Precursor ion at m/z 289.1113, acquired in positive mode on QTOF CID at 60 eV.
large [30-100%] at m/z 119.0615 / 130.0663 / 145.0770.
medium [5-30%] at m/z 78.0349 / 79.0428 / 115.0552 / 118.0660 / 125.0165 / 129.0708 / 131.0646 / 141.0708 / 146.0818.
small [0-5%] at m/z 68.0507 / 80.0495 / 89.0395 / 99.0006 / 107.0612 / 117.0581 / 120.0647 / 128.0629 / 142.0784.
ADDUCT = [M+H]+
FORMULA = C16H17ClN2O
FRAGMENTS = 130.0663 C9H8N+; 125.0165 C7H6Cl+; 79.0428 C5H5N+
DIAGNOSTIC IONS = 125.0165 = chlorobenzyl
GROUPS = alcohol; benzene ring; pyridine; pyrrolidine; aryl chloride
SMILES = OC1(Cc2cccc(Cl)c2)CCN(c2ccccn2)C1
